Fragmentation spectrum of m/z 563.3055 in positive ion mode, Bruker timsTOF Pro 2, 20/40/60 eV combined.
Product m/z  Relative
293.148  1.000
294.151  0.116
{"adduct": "[2M+Na]+", "formula": "C13H22N2O4", "fragments": "293.148 C13H22N2NaO4+"}
